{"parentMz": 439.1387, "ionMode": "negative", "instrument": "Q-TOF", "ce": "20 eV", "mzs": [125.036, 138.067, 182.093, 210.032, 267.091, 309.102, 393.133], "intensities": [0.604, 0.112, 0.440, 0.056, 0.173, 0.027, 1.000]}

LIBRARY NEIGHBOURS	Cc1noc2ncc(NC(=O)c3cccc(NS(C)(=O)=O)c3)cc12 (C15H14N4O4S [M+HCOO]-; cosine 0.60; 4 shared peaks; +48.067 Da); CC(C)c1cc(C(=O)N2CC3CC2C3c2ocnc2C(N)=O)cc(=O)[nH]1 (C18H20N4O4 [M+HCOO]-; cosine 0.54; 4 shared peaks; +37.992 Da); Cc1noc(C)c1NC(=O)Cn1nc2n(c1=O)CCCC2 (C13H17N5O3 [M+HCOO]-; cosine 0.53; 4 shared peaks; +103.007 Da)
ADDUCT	[M+HCOO]-
CANDIDATE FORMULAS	C18H23ClN4O4 (-0.7 ppm), C15H27Cl2F3N2O2 (+0.8 ppm), C17H26ClF2N2O2P (+4.2 ppm); 153 CHNOPSFCl formulas within 10 ppm
FORMULA	C18H23ClN4O4
FRAGMENTS	393.133 C18H22ClN4O4-, 267.091 C13H16ClN2O2-, 210.032 C10H9ClNO2-, 182.093 C8H12N3O2-, 138.067 C6H8N3O-, 125.036 C5H5N2O2-
NEUTRAL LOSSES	CH2O2 (formic acid from the adduct) to 393.133
GROUPS	urea, benzene ring, morpholine, aryl chloride
SMILES	CCOc1cc(Cl)ccc1CNC(=O)N1CC(C)OC(c2nc(C)no2)C1
